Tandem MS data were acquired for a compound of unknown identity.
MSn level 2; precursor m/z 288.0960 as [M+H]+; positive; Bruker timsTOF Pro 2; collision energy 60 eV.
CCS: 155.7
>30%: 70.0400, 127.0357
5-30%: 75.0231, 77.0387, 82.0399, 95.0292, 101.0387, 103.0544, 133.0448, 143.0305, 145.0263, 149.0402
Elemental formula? C12H12F3N3O2. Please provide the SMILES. OC(COc1ccccc1C(F)(F)F)Cn1cnnc1.
